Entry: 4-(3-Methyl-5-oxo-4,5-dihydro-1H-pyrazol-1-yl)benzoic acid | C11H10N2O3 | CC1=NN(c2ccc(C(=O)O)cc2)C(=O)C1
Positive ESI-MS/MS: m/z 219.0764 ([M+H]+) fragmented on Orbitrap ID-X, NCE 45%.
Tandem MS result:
Product m/z;Abund;Annotation
44.0493;1.00;C2H6N+
54.0335;0.50;C3H4N+
65.0382;0.54;
79.0538;0.39;C6H7+
82.0284;0.45;C4H4NO+
92.0491;0.52;C6H6N+
106.0647;0.77;C7H8N+
130.0648;0.53;C9H8N+
133.0756;0.70;C8H9N2+
145.0756;0.57;C9H9N2+
146.0835;0.55;C9H10N2+
219.0762;0.40;C11H11N2O3+
